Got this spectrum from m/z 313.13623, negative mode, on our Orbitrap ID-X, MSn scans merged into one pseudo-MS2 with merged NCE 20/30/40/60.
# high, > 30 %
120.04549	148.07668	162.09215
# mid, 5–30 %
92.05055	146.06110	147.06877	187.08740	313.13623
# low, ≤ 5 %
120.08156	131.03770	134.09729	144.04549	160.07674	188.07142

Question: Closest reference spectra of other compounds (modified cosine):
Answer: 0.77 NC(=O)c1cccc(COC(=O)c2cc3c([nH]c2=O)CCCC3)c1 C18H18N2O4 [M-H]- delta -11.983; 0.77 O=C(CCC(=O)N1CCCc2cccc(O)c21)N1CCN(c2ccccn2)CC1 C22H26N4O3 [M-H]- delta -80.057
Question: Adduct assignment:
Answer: [M-H]-
Question: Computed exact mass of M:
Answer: 314.1431
Question: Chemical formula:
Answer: C18H19FN2O2
Question: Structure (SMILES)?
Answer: O=C(COc1ccnc2c1CCCC2)NCc1ccccc1F
